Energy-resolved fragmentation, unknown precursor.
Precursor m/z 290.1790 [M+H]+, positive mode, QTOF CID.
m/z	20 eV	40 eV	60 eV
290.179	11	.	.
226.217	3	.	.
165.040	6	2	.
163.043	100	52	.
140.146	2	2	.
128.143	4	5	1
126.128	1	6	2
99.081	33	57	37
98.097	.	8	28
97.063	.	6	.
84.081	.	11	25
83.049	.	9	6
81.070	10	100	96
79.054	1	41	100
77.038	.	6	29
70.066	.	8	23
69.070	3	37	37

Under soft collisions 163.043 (C6H11O3S+) leads; under hard collisions 79.054 (C6H7+) leads.
Formula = C14H27NO3S
Smiles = CCC1CCCCCN1S(=O)(=O)CC1CCOCC1
